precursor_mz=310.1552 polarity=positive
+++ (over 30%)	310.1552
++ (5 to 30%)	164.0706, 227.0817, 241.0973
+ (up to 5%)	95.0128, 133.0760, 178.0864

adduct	[M+H]+
neutral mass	309.1477
candidate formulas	C18H19N3O2 (+0.6 ppm), C13H22F3N3S (-2.4 ppm), C13H19F4N3O (+4.8 ppm); 14 CHNOPSFCl formulas within 5 ppm
formula	C18H19N3O2
rdbe	11
smiles	Cn1c(C2CCCCN2C(=O)c2ccco2)nc2ccccc21
name	furan-2-yl[2-(1-methyl-1H-benzimidazol-2-yl)piperidin-1-yl]methanone
instrument	Orbitrap ID-X
collision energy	NCE 20%
